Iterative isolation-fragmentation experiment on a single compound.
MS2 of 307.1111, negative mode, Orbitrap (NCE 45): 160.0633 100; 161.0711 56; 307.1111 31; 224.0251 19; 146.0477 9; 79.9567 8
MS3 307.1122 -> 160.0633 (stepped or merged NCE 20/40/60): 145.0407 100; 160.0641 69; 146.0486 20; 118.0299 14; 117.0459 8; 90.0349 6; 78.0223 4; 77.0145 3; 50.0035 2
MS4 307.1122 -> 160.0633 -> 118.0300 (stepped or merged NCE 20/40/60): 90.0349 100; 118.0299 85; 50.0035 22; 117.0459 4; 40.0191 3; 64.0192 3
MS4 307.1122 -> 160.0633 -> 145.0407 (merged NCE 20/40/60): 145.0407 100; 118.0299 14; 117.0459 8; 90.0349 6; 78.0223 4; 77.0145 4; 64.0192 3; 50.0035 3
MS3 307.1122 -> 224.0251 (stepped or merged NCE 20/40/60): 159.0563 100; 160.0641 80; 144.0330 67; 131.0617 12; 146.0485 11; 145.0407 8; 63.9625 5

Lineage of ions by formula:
C15H19N2O3S- -(C6H11O2S)-> C9H8N2O- -(C2H4N)-> C7H4NO-
C15H19N2O3S- -(C6H11O2S)-> C9H8N2O- -(CH3)-> C8H5N2O-
C15H19N2O3S- -(C6H11)-> C9H8N2O3S-
1. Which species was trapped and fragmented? [M-H]-
2. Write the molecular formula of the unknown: C15H20N2O3S
3. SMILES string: CN1C(=O)Cc2cc(NS(=O)(=O)C3CCCCC3)ccc21
